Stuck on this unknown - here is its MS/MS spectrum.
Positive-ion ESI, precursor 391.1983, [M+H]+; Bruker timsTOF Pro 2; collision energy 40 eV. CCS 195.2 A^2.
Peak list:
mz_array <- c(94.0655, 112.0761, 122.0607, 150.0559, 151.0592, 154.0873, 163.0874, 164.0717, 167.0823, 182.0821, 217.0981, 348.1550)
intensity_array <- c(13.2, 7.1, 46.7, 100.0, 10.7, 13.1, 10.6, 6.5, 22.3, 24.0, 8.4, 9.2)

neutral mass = 390.1903
precursor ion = C19H27N4O5+
fragments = 182.0821 C9H12NO3+; 150.0559 C8H8NO2+; 122.0607 C7H8NO+
formula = C19H26N4O5
rdbe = 9
groups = amide, lactam, alcohol
smiles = Cc1nc(C2CC2)oc1C(=O)NCC1(O)CN(C(=O)C2CCC(=O)N(C)C2)C1
